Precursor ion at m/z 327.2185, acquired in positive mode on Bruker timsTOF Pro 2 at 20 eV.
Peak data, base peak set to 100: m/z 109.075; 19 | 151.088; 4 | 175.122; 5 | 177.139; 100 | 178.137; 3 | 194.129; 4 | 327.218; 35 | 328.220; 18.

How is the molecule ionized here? [M+H]+
Proposed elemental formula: C19H26N4O
Deduced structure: Cc1cccc(N2CCN(C(=O)CC(C)c3cnn(C)c3)CC2)c1
